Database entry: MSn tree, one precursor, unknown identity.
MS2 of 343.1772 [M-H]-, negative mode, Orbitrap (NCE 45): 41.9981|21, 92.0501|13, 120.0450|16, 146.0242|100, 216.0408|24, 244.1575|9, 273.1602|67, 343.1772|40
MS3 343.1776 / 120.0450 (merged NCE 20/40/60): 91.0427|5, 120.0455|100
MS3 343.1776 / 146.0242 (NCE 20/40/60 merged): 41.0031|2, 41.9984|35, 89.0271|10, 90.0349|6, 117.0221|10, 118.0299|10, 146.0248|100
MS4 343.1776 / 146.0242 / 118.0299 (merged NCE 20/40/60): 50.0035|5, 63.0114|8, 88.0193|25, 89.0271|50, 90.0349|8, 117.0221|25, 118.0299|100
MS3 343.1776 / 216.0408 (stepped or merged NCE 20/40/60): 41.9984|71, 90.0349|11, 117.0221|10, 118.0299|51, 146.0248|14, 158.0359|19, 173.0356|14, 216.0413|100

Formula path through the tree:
C18H23N4O3-, minus C11H17N3O2 gives C7H6NO-
C18H23N4O3-, minus C10H19N3O gives C8H4NO2-, minus CO gives C7H4NO-
C18H23N4O3-, minus C8H17N gives C10H6N3O3-
What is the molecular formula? C18H24N4O3
Write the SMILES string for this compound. CC1CCN(C(=O)Nc2ccc(C3=NNC(=O)CO3)cc2)CC1(C)C
